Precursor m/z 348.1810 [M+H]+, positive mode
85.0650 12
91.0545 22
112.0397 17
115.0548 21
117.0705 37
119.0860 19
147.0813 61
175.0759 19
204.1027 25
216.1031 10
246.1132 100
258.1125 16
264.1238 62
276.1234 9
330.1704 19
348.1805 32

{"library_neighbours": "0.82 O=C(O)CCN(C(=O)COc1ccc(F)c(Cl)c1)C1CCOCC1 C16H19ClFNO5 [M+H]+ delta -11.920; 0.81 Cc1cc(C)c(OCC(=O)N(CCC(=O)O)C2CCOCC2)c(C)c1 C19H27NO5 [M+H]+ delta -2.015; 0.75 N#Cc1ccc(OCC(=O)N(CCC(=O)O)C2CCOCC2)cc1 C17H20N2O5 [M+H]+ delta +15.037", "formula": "C19H25NO5", "diagnostic_ions": "91.0545 = benzyl/tropylium", "rdbe": "8", "name": "3-[2-(2,3-dihydro-1H-inden-5-yloxy)-N-(oxan-4-yl)acetamido]propanoic acid", "smiles": "O=C(O)CCN(C(=O)COc1ccc2c(c1)CCC2)C1CCOCC1", "instrument": "Bruker timsTOF Pro 2", "collision_energy": "stepped 20/40/60 eV", "ccs": "188.4"}
